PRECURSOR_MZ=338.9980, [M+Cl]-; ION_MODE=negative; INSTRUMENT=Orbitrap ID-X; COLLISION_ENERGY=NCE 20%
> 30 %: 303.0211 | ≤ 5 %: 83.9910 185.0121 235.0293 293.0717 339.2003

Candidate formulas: C8H7F2N6O3P (+0.2 ppm), C11H13ClN2O4S (+0.5 ppm), C12H14ClFN2S2 (+4.9 ppm); 43 CHNOPSFCl formulas within 5 ppm
What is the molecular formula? C11H13ClN2O4S
State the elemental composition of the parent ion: C11H13Cl2N2O4S-
What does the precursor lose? ClH (hydrogen chloride) to 303.0211
Connectivity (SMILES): C1CS(=O)(=O)CC1NC(=O)c1cnc(OC)c(Cl)c1
Which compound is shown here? 5-chloro-N-(1,1-dioxo-1lambda6-thiolan-3-yl)-6-methoxypyridine-3-carboxamide
